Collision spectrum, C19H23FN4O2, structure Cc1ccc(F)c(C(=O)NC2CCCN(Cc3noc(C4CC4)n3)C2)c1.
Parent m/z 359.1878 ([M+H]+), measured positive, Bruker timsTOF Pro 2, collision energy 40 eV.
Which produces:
81.058 4
96.082 100 C6H10N+
114.093 4
137.040 40 C8H6FO+
218.099 6 C13H13FNO+
220.114 18 C13H15FNO+
249.140 34 C14H18FN2O+
CCS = 189.5
